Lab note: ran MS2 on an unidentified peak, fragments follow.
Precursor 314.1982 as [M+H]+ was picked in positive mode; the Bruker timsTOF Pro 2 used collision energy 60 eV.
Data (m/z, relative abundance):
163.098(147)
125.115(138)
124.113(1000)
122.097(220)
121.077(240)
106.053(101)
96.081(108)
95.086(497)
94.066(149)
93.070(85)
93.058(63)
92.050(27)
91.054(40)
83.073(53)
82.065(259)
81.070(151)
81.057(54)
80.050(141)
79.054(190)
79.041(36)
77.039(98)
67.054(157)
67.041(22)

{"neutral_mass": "313.1903", "precursor_ion": "C17H24N5O+", "fragments": "124.113 C8H14N+, 122.097 C8H12N+, 121.077 C7H9N2+, 95.086 C7H11+, 82.065 C5H8N+, 81.070 C6H9+, 79.054 C6H7+, 67.054 C5H7+", "formula": "C17H23N5O", "rdbe": "9", "groups": "secondary amine; aniline nitrogen; pyridine; pyrrolidine", "smiles": "CN(C)c1ccc(-c2noc(C34CCCCC3NCC4)n2)nc1"}
